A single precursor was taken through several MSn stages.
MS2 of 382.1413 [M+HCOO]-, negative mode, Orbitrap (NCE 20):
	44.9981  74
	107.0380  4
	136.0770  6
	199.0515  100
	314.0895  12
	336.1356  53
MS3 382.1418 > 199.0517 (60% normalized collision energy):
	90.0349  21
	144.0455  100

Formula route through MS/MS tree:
C20H20N3O5- -(C9H13NO3)-> C11H7N2O2-
1. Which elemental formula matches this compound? C19H19N3O3
2. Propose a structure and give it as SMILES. CCOc1ccc(NC(=O)NCc2ccnc(-c3ccco3)c2)cc1
